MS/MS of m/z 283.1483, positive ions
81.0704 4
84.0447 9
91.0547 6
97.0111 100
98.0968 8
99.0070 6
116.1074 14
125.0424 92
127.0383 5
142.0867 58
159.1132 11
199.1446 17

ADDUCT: [M+H]+
NEUTRAL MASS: 282.1402
CANDIDATE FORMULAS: C14H22N2O2S (+2.9 ppm), C11H21ClF2N4 (-4.5 ppm), C12H24FO4P (+5.0 ppm), C16H20F2O2 (-7.5 ppm), C7H19FN8OS (+8.4 ppm); 22 CHNOPSFCl formulas within 10 ppm
FORMULA: C14H22N2O2S
RDBE: 5
SMILES: CCC(NC(=O)N1CC(C)OC(C)C1)c1cccs1
NAME: 2,6-dimethyl-N-[1-(thiophen-2-yl)propyl]morpholine-4-carboxamide
INSTRUMENT: Bruker timsTOF Pro 2
COLLISION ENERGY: 20/40/60 eV combined
CCS: 166.7
